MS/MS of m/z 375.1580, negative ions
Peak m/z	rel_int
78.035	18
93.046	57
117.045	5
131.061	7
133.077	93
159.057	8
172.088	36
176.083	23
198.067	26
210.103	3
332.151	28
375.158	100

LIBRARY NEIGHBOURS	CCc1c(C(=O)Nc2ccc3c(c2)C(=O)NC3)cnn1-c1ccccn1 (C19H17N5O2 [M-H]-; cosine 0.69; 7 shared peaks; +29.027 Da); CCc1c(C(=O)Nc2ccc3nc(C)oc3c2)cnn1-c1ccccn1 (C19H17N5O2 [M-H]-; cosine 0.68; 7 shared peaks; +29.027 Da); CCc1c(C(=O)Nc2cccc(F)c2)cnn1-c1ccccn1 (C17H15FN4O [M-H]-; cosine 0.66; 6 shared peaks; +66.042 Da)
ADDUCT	[M-H]-
CANDIDATE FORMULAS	C20H20N6O2 (+1.3 ppm), C25H25FS (-2.2 ppm), C28H21F (+6.8 ppm), C15H18F2N10 (-8.3 ppm), C12H27F2N4O5P (-9.1 ppm); 94 CHNOPSFCl formulas within 10 ppm
FORMULA	C20H20N6O2
NEUTRAL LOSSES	CHNO (isocyanic acid) to 332.151
RDBE	14
SMILES	CCc1c(C(=O)Nc2ccc3c(c2)N(C(N)=O)CC3)cnn1-c1ccccn1
NAME	6-[5-ethyl-1-(pyridin-2-yl)-1H-pyrazole-4-amido]-2,3-dihydro-1H-indole-1-carboxamide
INSTRUMENT	Bruker timsTOF Pro 2
COLLISION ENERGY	stepped 20/40/60 eV
CCS	199.2
